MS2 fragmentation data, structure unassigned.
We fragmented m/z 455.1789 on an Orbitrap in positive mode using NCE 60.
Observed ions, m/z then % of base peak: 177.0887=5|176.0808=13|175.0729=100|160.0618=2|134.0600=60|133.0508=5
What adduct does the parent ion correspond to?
[M+H]+
Write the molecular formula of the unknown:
C20H22N8O5
Substructure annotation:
carboxylic acid, amide, aniline nitrogen, benzene ring, pyrimidine
Identify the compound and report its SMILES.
CN(Cc1cnc2nc(N)nc(N)c2n1)c1ccc(C(=O)NC(CCC(=O)O)C(=O)O)cc1
Name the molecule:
methotrexate
